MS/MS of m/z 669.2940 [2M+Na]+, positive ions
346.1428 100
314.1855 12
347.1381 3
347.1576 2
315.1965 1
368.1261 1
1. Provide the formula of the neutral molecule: C17H22FNO4
2. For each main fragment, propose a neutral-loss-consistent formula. 346.1428 C17H22FNNaO4+
3. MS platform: Bruker timsTOF Pro 2
4. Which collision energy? 20 eV
5. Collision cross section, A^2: 256.1
